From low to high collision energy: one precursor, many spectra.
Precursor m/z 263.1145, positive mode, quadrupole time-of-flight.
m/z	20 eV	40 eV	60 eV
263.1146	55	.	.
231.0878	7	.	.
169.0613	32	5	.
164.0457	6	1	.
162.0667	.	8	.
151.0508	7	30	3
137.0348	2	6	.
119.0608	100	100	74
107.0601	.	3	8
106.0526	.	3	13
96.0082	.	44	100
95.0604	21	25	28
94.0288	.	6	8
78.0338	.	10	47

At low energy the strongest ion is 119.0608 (C7H7N2+), but at high energy 96.0082 (C4H2NO2+) outgrows it.
Adduct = [M+H]+
Formula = C12H14N4O3
Smiles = C1C(OC)CN(C(=O)c2ccon2)C1c1ncc[nH]1
